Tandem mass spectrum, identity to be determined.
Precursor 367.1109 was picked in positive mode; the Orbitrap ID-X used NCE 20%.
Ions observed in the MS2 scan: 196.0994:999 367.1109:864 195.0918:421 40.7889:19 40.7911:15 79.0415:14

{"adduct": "[M+H]+", "formula": "C20H18N2O3S", "smiles": "COc1ccc(S(=O)(=O)Nc2ccccc2C=Cc2ccncc2)cc1"}
